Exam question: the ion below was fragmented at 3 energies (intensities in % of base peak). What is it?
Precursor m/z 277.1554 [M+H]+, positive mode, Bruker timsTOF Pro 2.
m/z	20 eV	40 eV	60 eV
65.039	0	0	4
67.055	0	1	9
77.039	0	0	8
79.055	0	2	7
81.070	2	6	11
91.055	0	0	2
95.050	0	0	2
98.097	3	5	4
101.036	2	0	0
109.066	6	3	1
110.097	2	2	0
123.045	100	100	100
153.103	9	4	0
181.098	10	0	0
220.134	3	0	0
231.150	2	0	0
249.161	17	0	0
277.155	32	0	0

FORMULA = C15H20N2O3
SMILES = Cc1cc(C)c(C(=O)N2CC(=O)NC3CCCCC32)o1
NAME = 4-(3,5-dimethylfuran-2-carbonyl)-decahydroquinoxalin-2-one
